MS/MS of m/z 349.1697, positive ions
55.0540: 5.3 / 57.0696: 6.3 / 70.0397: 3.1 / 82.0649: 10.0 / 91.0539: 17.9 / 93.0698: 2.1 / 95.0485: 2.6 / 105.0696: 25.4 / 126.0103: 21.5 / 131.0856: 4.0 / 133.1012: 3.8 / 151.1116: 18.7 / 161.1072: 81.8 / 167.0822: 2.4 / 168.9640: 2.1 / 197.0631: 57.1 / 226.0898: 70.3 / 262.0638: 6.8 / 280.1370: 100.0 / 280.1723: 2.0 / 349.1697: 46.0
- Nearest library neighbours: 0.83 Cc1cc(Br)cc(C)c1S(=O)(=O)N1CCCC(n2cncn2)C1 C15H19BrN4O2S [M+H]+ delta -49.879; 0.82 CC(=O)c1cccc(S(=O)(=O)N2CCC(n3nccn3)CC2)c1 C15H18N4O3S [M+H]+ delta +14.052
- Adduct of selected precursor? [M+H]+
- Formula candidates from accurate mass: C18H30Cl2O2 (+0.4 ppm), C25H20N2 (-0.6 ppm), C17H24N4O2S (+1.2 ppm), C15H29N2O3PS (-3.5 ppm), C14H23ClF2N6 (-4.8 ppm); 26 CHNOPSFCl formulas within 5 ppm
- Based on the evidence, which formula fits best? C17H24N4O2S
- Do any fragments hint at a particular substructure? 57.0696 = butyl cation
- Which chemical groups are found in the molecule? sulfonamide, benzene ring, piperidine
- Best-matching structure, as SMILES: O=S(=O)(c1ccc(C(C)(C)C)cc1)N1CCC(n2nccn2)CC1
- MS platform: Orbitrap ID-X
- Which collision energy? NCE 20/30/60 merged
